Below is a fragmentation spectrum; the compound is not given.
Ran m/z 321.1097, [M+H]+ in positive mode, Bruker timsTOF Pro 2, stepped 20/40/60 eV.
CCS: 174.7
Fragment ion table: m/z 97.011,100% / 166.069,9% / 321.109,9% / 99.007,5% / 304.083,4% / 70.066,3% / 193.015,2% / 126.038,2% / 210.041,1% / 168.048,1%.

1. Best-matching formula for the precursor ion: C16H21N2OS2+
2. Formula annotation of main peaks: 304.083 C16H18NOS2+; 97.011 C5H5S+; 70.066 C4H8N+
3. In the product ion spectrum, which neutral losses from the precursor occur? H3N (ammonia) to 304.083
4. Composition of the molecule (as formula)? C16H20N2OS2
5. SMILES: NC1(CC(=O)N(Cc2cccs2)Cc2cccs2)CCC1
